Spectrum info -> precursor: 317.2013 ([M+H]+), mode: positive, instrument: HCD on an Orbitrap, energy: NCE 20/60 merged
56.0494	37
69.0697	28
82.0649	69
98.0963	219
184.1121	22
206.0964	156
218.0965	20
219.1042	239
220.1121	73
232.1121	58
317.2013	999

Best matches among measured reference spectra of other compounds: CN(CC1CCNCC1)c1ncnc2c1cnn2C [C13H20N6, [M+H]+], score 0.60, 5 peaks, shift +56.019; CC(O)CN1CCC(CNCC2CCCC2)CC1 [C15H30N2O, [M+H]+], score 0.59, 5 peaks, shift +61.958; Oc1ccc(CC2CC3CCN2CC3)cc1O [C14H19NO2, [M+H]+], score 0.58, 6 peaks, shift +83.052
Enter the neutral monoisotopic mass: 316.1939
Which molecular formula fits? C22H24N2
Formula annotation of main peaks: 219.1042 C16H13N+, 206.0964 C15H12N+, 98.0963 C6H12N+
Structure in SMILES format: c1ccc(-c2cc(CCC3CCNCC3)c3ccccc3n2)cc1
Name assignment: Pipequaline
